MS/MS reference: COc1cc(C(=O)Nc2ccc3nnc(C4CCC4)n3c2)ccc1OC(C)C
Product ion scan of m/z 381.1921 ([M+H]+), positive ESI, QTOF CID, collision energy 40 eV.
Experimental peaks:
Product m/z	151.039	162.066	187.062	296.090	309.097	310.105	311.114	324.121	337.129	339.145	353.162	381.193
intensity	60	4	6	16	8	5	100	7	14	28	33	12
ann	C8H7O3+	-	C9H7N4O+	C15H12N4O3+	C16H13N4O3+	C16H14N4O3+	C16H15N4O3+	C17H16N4O3+	C18H17N4O3+	C18H19N4O3+	C19H21N4O3+	C21H25N4O3+
